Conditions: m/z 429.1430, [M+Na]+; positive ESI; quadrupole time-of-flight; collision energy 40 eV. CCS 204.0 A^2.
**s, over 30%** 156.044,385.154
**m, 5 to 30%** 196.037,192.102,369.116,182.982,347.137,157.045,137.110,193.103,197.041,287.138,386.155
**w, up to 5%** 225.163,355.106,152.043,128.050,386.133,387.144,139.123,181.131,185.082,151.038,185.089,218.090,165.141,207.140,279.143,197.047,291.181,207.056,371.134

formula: C23H22N2O5
precursor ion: C23H22N2NaO5+
fragments: 385.154 C22H22N2NaO3+; 355.106 C20H16N2NaO3+; 196.037 C10H7NNaO2+; 192.102 C11H14NO2+; 156.044 C10H6NO+
neutral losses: CO2 (carbon dioxide) to 385.154
groups: carboxylic acid, amide, methoxy, benzene ring, pyridine
smiles: COc1cc2c(cc1OC)CCN(C(=O)c1cccc3cccnc13)C2CC(=O)O
